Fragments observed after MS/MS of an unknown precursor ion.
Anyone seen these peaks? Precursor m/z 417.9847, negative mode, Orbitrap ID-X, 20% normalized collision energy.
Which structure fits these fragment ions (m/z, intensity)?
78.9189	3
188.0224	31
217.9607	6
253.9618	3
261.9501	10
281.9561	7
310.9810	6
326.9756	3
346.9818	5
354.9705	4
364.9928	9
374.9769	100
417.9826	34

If [M-H]- is correct, the neutral compound is 417.9847 + 1.0073 = 418.9920 Da.
Allowing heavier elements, C17H11BrFN3O4 fits at +0.7 ppm (RDBE 13).
Main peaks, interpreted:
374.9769 C16H9BrFN2O3-, loss of isocyanic acid (CHNO)
310.9810 C15H8BrN2O-, loss of C2H2FNO3
261.9501 C11H5BrNO2-, loss of C6H5FN2O2
253.9618 C10H6BrFNO-, loss of C7H4N2O3
188.0224 C9H4N2O3-, loss of C8H6BrFNO
Identified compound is Ranirestat; C17H11BrFN3O4; O=C1CC2(C(=O)N1)C(=O)N(Cc1ccc(Br)cc1F)C(=O)c1cccn12
